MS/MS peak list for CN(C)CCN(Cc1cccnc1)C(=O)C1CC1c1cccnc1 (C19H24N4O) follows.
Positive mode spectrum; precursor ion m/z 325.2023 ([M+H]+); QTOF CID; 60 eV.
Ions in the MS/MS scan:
<mz>65.039 91.054 92.050 117.057 118.066</mz>
<intensity>18 5 100 17 6</intensity>
<ann>"" "C7H7+" "C6H6N+" "C8H7N+" "C8H8N+"</ann>
CCS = 182.4
